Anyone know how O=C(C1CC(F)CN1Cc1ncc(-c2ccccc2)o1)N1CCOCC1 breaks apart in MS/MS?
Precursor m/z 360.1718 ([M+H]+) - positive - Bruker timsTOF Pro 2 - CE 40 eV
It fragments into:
103.0544:100 158.0604:80 100.0758:13 215.1187:3 77.0386:2
